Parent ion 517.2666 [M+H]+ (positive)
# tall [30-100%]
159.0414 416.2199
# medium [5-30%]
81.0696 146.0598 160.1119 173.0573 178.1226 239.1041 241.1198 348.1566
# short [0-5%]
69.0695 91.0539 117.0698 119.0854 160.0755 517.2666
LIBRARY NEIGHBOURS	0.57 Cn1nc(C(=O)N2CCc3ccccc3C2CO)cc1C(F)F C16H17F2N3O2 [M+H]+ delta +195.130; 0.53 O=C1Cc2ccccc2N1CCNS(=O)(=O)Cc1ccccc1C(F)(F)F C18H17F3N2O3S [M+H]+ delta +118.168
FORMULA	C29H35F3N2O3
FRAGMENTS	416.2199 C25H29F3NO+, 239.1041 C14H14F3+, 178.1226 C11H16NO+, 160.1119 C11H14N+, 159.0414 C8H6F3+
CLASS	Trifluoromethylbenzenes
GROUPS	carboxylic acid, tertiary amine, benzene ring, trifluoromethyl
SMILES	CCc1cc(C(C)=NOCc2ccc(C3CCCCC3)c(C(F)(F)F)c2)ccc1CN1CC(C(=O)O)C1
NAME	Siponimod
INSTRUMENT	Orbitrap ID-X
COLLISION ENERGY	stepped or merged NCE 20/30/60
